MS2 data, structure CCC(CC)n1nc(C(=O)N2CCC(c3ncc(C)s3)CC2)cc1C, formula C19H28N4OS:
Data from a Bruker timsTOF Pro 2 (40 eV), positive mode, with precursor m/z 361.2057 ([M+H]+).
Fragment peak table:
MZ = 109.040, 179.119, 183.096, 291.128
height = 100.0, 29.2, 13.9, 2.7
